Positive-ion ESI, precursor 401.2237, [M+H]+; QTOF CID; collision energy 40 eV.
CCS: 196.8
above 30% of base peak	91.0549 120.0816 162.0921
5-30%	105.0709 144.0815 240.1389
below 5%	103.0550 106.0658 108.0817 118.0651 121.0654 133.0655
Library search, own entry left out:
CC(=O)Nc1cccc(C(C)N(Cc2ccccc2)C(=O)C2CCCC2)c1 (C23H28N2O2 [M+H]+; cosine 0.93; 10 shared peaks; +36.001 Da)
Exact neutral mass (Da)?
400.2151
Neutral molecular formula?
C26H28N2O2
Can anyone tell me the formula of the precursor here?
C26H29N2O2+
Which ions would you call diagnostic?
91.0549 = benzyl/tropylium
Structure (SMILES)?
CC(=O)Nc1cccc(C(C)N(Cc2ccccc2)C(=O)CCc2ccccc2)c1
Identify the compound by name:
N-benzyl-N-[1-(3-acetamidophenyl)ethyl]-3-phenylpropanamide
